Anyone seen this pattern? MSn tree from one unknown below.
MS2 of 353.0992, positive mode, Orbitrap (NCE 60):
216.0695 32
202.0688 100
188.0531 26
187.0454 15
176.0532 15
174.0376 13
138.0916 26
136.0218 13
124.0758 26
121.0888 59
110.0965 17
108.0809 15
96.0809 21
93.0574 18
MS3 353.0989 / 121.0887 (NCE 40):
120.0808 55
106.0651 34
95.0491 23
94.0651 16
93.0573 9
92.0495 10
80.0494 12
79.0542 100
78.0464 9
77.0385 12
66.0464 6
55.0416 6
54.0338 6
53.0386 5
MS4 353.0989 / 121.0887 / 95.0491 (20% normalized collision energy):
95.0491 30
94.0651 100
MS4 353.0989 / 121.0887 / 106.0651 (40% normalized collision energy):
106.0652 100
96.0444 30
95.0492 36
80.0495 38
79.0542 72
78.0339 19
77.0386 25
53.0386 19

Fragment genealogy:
C16H21N2O3S2+, minus C8H10NO3S2 gives C8H11N+, minus CH3 gives C7H8N+
Adduct: [M+H]+
Formula: C16H20N2O3S2
Smiles: O=S1(=O)CC(O)C(N2CCC(c3nc4ccccc4s3)CC2)C1
